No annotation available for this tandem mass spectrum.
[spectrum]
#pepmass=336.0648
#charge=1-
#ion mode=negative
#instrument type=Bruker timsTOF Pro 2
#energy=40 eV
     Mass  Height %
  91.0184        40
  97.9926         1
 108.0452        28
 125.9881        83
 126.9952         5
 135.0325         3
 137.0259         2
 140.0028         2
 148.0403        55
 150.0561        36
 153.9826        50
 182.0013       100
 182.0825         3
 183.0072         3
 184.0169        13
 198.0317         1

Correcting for [M-H]-, the parent compound comes out at 336.0648 + 1.0073 = 337.0721 Da.
Mass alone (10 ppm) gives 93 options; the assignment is C16H16ClNO5, error +1.1 ppm, RDBE 9.
Interpretation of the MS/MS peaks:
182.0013 C8H5ClNO2-, loss of C8H10O3
153.9826 C7H3ClO2-, loss of C9H12NO3
148.0403 C8H6NO2-, loss of C8H9ClO3
125.9881 C6H3ClO-, loss of C10H12NO4
91.0184 C6H3O-, loss of C10H12ClNO4
Fragment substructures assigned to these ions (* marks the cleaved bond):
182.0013 *N(C)C(=O)c1ccc(O)c(Cl)c1
153.9826 *C(=O)c1ccc(O)c(Cl)c1
148.0403 *c1cc(C(=O)N(*)C)ccc1O
125.9881 *c1ccc(O)c(Cl)c1
Correct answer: C(c1cc(C(=O)OC)c(C)o1)N(C)C(=O)c1ccc(O)c(Cl)c1 with formula C16H16ClNO5
